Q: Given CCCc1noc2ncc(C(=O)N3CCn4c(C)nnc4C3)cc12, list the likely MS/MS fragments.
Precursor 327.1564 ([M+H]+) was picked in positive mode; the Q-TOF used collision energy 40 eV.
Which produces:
96.056	17	C4H6N3+
119.024	15	C6H3N2O+
133.040	22	C7H5N2O+
139.098	30	C6H11N4+
147.020	100	C7H3N2O2+
161.072	22	C9H9N2O+
189.066	63	C10H9N2O2+
285.110	14	C13H13N6O2+
